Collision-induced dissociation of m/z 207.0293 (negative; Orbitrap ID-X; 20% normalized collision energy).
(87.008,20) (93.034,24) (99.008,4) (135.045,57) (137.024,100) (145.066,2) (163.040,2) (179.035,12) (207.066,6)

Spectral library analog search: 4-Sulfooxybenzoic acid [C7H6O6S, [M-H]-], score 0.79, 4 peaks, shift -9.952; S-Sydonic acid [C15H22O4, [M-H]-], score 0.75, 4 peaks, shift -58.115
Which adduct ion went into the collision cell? [M-H]-
Which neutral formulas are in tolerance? C10H8O5 (-2.9 ppm), C5H8F4O4 (+3.4 ppm), C11H9FOS (+3.7 ppm); 6 CHNOPSFCl formulas within 5 ppm
Formula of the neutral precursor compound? C10H8O5
Can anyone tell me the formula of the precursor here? C10H7O5-
Give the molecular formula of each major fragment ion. 179.035 C9H7O4-, 137.024 C7H5O3-, 135.045 C8H7O2-, 93.034 C6H5O-, 87.008 C3H3O3-
Characteristic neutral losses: CO (carbon monoxide) to 179.035
What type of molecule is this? Phenoxyacetic acid derivatives
Biosynthetic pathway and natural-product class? Shikimates and Phenylpropanoids / Phenolic acids (C6-C1) / Simple phenolic acids
Substructures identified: carboxylic acid; benzene ring
Structural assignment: C=C(Oc1cccc(C(=O)O)c1)C(=O)O
Chemical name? 3-[(1-Carboxyvinyl)oxy]benzoic acid
Identify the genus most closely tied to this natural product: Streptomyces
